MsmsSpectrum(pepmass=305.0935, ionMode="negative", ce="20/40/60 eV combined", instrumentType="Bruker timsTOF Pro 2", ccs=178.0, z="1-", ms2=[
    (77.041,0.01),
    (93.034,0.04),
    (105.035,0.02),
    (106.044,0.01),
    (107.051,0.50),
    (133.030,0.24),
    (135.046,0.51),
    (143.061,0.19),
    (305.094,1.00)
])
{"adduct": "[M-H]-", "precursor_ion": "C18H13N2O3-", "fragments": "143.061 C9H7N2-, 135.046 C8H7O2-, 133.030 C8H5O2-, 107.051 C7H7O-, 93.034 C6H5O-", "formula": "C18H14N2O3", "groups": "amide, benzene ring, pyridine", "smiles": "c1c(CC(=O)Nc2ccc3ncccc3c2)ccc2c1OCO2", "name": "2-(1,3-dioxaindan-5-yl)-N-(quinolin-6-yl)acetamide"}
